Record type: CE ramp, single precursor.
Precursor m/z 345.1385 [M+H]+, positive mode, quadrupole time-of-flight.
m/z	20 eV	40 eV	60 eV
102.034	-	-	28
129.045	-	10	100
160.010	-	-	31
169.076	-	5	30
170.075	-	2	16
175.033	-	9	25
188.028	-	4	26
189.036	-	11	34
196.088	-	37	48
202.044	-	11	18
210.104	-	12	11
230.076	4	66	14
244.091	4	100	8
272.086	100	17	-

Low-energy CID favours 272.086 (C14H14N3OS+), whereas high-energy CID favours 129.045 (C8H5N2+).
Question: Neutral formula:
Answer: C17H20N4O2S
Question: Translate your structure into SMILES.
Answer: O=C(CSc1nc2ccccc2nc1N1CCCC1)N1CCCO1
Question: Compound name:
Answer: 1-(1,2-oxazolidin-2-yl)-2-{[3-(pyrrolidin-1-yl)quinoxalin-2-yl]sulfanyl}ethan-1-one
